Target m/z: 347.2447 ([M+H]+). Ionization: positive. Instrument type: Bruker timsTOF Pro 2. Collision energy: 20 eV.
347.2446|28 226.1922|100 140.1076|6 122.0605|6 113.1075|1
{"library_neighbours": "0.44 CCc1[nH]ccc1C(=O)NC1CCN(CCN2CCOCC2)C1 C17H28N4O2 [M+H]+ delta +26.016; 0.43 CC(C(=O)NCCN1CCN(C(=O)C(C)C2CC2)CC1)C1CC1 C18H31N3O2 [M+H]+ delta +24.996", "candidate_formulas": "C12H30N10S (-0.4 ppm), C19H30N4O2 (+1.6 ppm), C9H28F2N10O2 (+2.7 ppm), C12H27FN10O (+6.0 ppm), C16H34N4O2S (-8.2 ppm); 17 CHNOPSFCl formulas within 10 ppm", "formula": "C19H30N4O2", "fragments": "226.1922 C12H24N3O+; 140.1076 C8H14NO+; 122.0605 C7H8NO+", "rdbe": "7", "smiles": "C1CCCC1C(=O)NCCN1CCN(C(=O)c2[nH]c(C)cc2C)CC1"}
